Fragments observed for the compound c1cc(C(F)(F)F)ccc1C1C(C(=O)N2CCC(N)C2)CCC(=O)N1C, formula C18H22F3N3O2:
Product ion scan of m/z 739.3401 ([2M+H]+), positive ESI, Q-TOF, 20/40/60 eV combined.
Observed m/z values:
113.071:9[C5H9N2O+] 136.076:2 183.113:15[C9H15N2O2+] 243.110:7[C12H14F3N2+] 339.131:5[C17H18F3N2O2+] 370.174:100[C18H23F3N3O2+]
